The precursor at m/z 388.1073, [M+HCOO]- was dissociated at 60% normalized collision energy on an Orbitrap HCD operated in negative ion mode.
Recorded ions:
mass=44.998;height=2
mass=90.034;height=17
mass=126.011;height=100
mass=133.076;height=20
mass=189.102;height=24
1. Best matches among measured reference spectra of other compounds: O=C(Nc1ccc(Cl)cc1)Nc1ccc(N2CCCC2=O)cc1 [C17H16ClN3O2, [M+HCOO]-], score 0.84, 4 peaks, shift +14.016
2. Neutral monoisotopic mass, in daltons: 343.1088
3. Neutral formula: C18H18ClN3O2
4. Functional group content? lactam; urea; benzene ring; aryl chloride
5. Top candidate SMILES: O=C(Nc1cccc(N2CCCCC2=O)c1)Nc1ccccc1Cl
